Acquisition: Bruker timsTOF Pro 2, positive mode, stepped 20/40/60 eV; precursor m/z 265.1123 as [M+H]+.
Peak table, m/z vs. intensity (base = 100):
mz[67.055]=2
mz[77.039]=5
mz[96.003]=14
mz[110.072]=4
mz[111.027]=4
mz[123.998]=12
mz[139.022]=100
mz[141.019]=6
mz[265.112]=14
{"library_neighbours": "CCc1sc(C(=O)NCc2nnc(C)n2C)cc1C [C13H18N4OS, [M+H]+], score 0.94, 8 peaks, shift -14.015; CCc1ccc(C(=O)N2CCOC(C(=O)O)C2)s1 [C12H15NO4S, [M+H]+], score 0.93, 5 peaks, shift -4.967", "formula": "C12H16N4OS", "smiles": "C(NC(=O)c1ccc(CC)s1)c1nncn1CC"}
